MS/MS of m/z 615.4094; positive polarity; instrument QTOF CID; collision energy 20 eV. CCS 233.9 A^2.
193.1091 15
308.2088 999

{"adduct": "[2M+H]+", "formula": "C15H25N5O2", "fragments": "308.2088 C15H26N5O2+", "smiles": "CC1(O)CCCN(C(=O)NCc2nnc3n2CCCCC3)C1", "name": "3-hydroxy-3-methyl-N-({5H,6H,7H,8H,9H-[1,2,4]triazolo[4,3-a]azepin-3-yl}methyl)piperidine-1-carboxamide"}
